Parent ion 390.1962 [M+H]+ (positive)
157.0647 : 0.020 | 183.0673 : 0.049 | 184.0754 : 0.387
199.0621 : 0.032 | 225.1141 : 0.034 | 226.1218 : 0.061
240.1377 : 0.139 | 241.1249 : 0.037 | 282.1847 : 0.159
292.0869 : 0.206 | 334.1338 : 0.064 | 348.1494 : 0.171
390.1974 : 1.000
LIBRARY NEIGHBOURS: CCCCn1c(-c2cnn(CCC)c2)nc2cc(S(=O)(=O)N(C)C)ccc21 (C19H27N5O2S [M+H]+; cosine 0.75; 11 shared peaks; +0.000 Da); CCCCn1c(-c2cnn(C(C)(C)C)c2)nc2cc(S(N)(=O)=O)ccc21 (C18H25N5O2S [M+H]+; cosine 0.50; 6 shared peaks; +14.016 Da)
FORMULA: C19H27N5O2S
FRAGMENTS: 348.1494 C16H22N5O2S+; 334.1338 C15H20N5O2S+; 292.0869 C12H14N5O2S+; 225.1141 C13H13N4+
NAME: 1-butyl-N,N-dimethyl-2-[1-(propan-2-yl)-1H-pyrazol-4-yl]-1H-1,3-benzodiazole-5-sulfonamide
SMILES: CCCCn1c(-c2cnn(C(C)C)c2)nc2cc(S(=O)(=O)N(C)C)ccc21
INSTRUMENT: Bruker timsTOF Pro 2
COLLISION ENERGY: stepped 20/40/60 eV
CCS: 202.7
